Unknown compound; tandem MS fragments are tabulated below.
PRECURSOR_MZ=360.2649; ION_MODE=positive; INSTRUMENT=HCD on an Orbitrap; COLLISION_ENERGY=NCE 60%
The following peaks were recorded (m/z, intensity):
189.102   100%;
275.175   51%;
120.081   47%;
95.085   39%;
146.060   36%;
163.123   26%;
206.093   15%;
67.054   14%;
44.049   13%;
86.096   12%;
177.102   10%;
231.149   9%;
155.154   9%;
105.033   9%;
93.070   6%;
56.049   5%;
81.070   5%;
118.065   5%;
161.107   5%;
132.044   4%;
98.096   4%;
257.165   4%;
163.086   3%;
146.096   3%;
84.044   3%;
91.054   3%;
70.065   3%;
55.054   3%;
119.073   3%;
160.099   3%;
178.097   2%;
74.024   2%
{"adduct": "[M+H]+", "neutral_mass": "359.2573", "precursor_ion": "C21H34N3O2+", "formula": "C21H33N3O2", "rdbe": "7", "smiles": "CC(C)N1CCN(c2ccc(C(=O)NCC3CCCCC3O)cc2)CC1"}
